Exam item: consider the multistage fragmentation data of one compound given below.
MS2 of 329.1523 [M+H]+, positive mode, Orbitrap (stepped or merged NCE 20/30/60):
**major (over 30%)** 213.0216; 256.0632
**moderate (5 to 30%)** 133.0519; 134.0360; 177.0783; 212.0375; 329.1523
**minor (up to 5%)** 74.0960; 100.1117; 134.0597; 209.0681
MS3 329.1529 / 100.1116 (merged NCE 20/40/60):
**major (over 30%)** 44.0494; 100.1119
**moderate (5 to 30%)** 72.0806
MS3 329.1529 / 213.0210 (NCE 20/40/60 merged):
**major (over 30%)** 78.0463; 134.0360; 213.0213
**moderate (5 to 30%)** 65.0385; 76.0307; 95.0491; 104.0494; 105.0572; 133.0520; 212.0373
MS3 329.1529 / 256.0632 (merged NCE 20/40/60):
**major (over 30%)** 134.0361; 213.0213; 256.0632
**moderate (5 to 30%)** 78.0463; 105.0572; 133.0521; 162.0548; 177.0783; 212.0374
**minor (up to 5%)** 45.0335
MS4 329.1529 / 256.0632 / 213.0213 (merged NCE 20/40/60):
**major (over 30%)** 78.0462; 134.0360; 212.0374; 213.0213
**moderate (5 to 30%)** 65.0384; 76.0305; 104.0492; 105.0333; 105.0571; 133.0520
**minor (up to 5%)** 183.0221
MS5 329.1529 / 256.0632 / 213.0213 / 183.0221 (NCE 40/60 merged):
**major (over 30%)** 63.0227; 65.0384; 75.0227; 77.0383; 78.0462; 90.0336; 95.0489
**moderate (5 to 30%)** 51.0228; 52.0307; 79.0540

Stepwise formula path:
C15H25N2O4S+, minus C9H11NO4S gives C6H14N+
C15H25N2O4S+, minus C6H16N2 gives C9H9O4S+
C15H25N2O4S+, minus C4H11N gives C11H14NO4S+, minus C2H5N gives C9H9O4S+
Deduce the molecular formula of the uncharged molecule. C15H24N2O4S
Ontology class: Benzenoids > Benzene and substituted derivatives > Benzenesulfonyl compounds
Any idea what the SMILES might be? CCN(CC)CCNC(=O)c1cc(S(C)(=O)=O)ccc1OC
Identify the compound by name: tiapride
